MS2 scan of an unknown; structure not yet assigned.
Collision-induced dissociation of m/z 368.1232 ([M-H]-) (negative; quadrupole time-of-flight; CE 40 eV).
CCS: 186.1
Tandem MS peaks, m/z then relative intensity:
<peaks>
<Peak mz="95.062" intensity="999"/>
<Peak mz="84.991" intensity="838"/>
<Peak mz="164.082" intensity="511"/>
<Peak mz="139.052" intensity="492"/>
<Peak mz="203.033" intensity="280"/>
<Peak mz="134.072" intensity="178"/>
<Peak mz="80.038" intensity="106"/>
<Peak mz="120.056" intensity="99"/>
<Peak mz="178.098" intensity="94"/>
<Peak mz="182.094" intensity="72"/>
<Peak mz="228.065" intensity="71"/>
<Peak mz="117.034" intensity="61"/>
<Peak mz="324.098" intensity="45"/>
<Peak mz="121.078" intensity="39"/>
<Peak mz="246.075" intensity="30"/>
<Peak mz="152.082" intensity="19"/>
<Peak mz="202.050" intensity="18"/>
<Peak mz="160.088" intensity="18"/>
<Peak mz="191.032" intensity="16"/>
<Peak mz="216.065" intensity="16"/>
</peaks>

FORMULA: C17H18F3N3O3
SMILES: CCc1nc[nH]c1C(=O)N1CCOC(c2cccc(OC(F)(F)F)c2)C1
